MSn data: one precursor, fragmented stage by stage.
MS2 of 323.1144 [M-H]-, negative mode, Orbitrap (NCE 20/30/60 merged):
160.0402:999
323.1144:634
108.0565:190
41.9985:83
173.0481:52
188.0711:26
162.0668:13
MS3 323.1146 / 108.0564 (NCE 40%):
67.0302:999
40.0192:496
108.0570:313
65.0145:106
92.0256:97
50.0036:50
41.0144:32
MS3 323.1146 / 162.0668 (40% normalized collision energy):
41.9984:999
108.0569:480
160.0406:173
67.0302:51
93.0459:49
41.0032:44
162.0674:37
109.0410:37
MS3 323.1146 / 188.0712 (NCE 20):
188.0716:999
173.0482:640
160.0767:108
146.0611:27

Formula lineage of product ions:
C17H15N4O3-, minus C12H9NO3 gives C5H6N3-
C17H15N4O3-, minus C9H7NO2 gives C8H8N3O-
C17H15N4O3-, minus C6H5N3O gives C11H10NO2-
- Deduce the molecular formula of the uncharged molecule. C17H16N4O3
- Propose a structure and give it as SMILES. Cc1ccc2c(c1)C(=O)N(C(C)C(=O)Nc1ccnc(C)n1)C2=O
